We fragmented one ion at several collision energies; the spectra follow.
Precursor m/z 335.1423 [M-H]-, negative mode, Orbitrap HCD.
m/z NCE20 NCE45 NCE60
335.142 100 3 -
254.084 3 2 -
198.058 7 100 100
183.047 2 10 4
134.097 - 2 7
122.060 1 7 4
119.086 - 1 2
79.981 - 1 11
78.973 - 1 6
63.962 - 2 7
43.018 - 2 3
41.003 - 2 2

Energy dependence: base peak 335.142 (C17H23N2O3S-) at low CE -> 198.058 (C9H12NO2S-) at high CE.
- Assign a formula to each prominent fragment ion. 198.058 C9H12NO2S-; 79.981 H2NO2S-
- Best-fit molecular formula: C17H24N2O3S
- Deduced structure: Cn1cccc1C(O)CCNS(=O)(=O)c1cc(C)c(C)cc1C
